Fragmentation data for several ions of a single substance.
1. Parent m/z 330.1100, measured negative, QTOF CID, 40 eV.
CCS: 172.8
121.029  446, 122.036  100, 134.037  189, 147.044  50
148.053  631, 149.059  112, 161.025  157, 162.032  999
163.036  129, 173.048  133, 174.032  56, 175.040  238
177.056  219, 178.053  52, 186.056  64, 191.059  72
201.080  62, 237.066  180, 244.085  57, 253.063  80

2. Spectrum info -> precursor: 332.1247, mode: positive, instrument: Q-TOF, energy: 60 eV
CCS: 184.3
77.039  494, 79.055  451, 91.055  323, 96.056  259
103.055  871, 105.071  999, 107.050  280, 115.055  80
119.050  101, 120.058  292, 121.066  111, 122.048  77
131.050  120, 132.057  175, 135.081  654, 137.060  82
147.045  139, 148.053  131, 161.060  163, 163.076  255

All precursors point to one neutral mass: 331.1173 from 330.1100 as [M-H]-, 331.1174 from 332.1247 as [M+H]+.
formula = C16H17N3O5
fragments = from the [M-H]- precursor, 177.056 C10H9O3-; 175.040 C10H7O3-; 162.032 C7H4N3O2-; 148.053 C7H6N3O-; 121.029 C7H5O2-
smiles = COc1ccc2c(c1)CC(C(=O)Nc1cnn(CC(=O)O)c1)CO2
